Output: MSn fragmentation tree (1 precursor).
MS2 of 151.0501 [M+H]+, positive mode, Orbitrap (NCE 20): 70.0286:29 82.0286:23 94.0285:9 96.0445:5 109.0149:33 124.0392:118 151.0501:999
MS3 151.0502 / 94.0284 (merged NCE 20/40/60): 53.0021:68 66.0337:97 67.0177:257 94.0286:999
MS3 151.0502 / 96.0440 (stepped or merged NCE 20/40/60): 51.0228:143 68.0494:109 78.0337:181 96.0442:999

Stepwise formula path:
C7H7N2O2+, minus C2H3NO gives C5H4NO+
C7H7N2O2+, minus C2HNO gives C5H6NO+
1. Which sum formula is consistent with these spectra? C7H6N2O2
2. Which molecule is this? 3-Pyridinecarbonitrile, 1,2-dihydro-4-methoxy-2-oxo-
3. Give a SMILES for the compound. COc1cc[nH]c(=O)c1C#N
